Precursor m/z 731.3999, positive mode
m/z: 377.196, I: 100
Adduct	[2M+Na]+
Formula	C20H26N4O2
Fragments	377.196 C20H26N4NaO2+
Rdbe	10
Instrument	Bruker timsTOF Pro 2
Collision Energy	20 eV
Ccs	282.4
